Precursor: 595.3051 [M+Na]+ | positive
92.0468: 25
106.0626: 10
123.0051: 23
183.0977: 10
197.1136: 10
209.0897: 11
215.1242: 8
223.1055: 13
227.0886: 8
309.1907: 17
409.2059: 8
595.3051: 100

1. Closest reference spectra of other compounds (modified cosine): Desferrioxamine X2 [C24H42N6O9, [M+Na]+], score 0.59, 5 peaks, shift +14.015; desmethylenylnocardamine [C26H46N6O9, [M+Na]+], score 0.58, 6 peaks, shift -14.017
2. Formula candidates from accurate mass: C25H52N2O8S2 (-1.1 ppm), C27H41FN10OS (-1.9 ppm), C25H44N6O9 (-1.9 ppm), C28H47Cl2FN6O (-2.4 ppm); 139 CHNOPSFCl formulas within 5 ppm
3. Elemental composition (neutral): C25H44N6O9
4. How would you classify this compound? Macrolactams
5. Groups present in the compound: lactam
6. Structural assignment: O=C1CCC(=O)N(O)CCCCCNC(=O)CCC(=O)N(O)CCCCNC(=O)CCC(=O)N(O)CCCCN1
7. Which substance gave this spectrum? Desferrioxamine X1
8. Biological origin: Streptomyces olivaceus
9. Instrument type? Orbitrap ID-X
10. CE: merged NCE 20/45/60
